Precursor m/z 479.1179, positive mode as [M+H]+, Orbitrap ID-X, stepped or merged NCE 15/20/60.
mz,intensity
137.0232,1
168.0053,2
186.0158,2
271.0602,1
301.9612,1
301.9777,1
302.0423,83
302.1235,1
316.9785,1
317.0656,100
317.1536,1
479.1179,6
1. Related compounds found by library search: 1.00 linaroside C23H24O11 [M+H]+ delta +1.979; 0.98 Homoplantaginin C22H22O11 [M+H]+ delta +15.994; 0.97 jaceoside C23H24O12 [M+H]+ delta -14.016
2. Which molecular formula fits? C22H22O12
3. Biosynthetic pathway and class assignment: Shikimates and Phenylpropanoids > Flavonoids > Flavones
4. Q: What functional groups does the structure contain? phenol, alcohol, methoxy, glycoside, benzene ring
5. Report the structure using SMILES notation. COc1c(OC2OC(CO)C(O)C(O)C2O)cc2oc(-c3ccc(O)c(O)c3)cc(=O)c2c1O
6. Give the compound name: Nepitrin
7. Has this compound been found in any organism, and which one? Salvia rosmarinus, Pentanema britannicum, among others
